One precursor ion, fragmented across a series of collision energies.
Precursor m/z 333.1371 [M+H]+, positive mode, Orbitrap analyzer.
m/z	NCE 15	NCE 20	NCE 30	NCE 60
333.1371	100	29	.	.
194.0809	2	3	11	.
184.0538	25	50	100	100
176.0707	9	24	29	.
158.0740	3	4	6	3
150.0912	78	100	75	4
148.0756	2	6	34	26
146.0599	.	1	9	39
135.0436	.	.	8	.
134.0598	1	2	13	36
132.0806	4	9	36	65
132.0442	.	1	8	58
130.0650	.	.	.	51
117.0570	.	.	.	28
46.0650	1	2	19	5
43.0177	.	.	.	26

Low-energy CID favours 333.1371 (C16H21N4O2S+), whereas high-energy CID favours 184.0538 (C7H10N3OS+).
Fragment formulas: 184.0538 C7H10N3OS+; 176.0707 C10H10NO2+; 150.0912 C9H12NO+; 148.0756 C9H10NO+; 146.0599 C9H8NO+; 134.0598 C8H8NO+; 132.0806 C9H10N+; 132.0442 C8H6NO+. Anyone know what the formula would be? C16H20N4O2S. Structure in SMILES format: CCCCc1nnc(NC(=O)N2CC(CO)c3ccccc32)s1.
